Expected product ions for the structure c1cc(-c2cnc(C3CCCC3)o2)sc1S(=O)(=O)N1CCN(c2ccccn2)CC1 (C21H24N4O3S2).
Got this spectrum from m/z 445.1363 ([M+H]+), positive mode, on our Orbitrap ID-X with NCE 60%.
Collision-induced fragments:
56.0492 4 (C3H6N+), 95.0600 100 (C5H7N2+), 96.0439 5 (C5H6NO+), 107.0599 15 (C6H7N2+), 108.0677 3 (C6H8N2+), 119.0600 8 (C7H7N2+), 121.0756 8 (C7H9N2+), 133.0756 5 (C8H9N2+), 135.0914 4 (C8H11N2+), 162.1023 3 (C9H12N3+), 178.0318 9 (C9H8NOS+)
